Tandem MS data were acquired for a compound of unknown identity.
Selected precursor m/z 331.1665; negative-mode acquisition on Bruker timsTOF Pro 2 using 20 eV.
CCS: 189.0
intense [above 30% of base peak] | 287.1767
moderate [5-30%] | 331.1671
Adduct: [M-H]-
Formula: C18H24N2O4
Groups: carboxylic acid; amide; pyrrolidine
Smiles: Cn1c(C(=O)O)ccc1C(=O)N1CC2(CCOCC2)C2CCCC21
